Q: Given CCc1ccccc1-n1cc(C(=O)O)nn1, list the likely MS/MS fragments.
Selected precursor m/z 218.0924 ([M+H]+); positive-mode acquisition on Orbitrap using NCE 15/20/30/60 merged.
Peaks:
89.038 (11), 91.054 (22), 115.054 (13), 116.049 (16), 117.057 (24), 117.070 (7), 118.065 (21), 129.057 (20), 130.065 (19), 132.081 (14), 143.073 (7), 144.044 (24), 144.081 (27), 157.052 (8), 172.076 (56), 218.093 (100)
